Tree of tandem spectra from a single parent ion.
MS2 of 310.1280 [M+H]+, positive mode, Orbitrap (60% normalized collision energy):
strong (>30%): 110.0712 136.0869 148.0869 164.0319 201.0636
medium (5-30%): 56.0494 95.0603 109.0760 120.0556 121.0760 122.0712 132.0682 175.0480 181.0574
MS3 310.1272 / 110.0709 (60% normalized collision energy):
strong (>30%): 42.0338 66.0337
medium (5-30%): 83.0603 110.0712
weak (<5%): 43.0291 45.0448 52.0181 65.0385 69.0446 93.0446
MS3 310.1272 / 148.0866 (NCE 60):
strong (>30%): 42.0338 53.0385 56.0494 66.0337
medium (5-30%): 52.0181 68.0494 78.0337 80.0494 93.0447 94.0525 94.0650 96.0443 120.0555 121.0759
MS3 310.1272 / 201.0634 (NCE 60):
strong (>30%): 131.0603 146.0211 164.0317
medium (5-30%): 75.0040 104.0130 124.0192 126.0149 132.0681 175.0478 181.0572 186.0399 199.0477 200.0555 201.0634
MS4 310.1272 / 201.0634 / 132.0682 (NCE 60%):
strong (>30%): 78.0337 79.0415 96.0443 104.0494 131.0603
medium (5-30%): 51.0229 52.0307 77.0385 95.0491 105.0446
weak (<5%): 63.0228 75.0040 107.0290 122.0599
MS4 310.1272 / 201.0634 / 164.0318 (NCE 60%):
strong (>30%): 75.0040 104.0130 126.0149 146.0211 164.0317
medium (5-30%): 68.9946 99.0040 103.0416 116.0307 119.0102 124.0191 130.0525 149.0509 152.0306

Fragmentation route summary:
C14H15F3N5+, minus C9H7F3N2 gives C5H8N3+
C14H15F3N5+, minus C6H5F3N2 gives C8H10N3+
C14H15F3N5+, minus C5H7N3 gives C9H8F3N2+, minus CF3 gives C8H8N2+
C14H15F3N5+, minus C5H7N3 gives C9H8F3N2+, minus FH4N gives C9H4F2N+
Elemental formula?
C14H14F3N5
Any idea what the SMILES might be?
Cc1cc(NC2CN(c3cc(C(F)(F)F)ccn3)C2)ncn1
